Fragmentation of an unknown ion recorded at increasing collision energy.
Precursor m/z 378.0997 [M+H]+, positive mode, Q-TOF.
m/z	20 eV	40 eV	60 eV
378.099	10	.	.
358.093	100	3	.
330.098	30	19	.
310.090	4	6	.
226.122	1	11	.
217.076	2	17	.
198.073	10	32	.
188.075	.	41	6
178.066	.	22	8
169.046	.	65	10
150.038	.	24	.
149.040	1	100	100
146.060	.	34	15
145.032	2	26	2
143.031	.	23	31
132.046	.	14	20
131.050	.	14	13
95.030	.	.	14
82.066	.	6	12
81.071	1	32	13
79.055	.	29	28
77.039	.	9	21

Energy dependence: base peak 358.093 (C16H18F2NO4S+) at low CE -> 149.040 (C9H6FO+) at high CE.
Question: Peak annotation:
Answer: 358.093 C16H18F2NO4S+, 226.122 C15H16NO+, 217.076 C9H15NO3S+, 169.046 C9H7F2O+, 149.040 C9H6FO+, 146.060 C9H8NO+, 145.032 C6H9O2S+, 143.031 C7H5F2O+
Question: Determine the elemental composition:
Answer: C16H18F3NO4S
Question: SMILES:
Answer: CC(Oc1ccccc1C(F)(F)F)C(=O)N1CC(C2CS(=O)(=O)C2)C1
